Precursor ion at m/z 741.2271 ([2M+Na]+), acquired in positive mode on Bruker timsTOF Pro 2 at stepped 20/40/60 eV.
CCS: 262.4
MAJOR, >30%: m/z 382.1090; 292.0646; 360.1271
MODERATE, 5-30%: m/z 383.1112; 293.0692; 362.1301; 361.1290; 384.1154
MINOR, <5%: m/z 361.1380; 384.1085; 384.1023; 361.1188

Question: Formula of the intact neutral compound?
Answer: C19H21NO4S
Question: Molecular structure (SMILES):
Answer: CS(=O)(=O)c1cccc(C(=O)Nc2cccc(OC3CCCC3)c2)c1
